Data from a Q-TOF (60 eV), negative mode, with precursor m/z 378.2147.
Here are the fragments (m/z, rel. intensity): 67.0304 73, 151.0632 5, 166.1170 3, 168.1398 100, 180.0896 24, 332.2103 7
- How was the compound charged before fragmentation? [M+HCOO]-
- From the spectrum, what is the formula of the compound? C17H27N5O2
- What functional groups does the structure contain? amide, lactam
- Connectivity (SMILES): CC(C)C1CCC(C(=O)NCc2nnc3n2CCN(C)C3=O)CC1
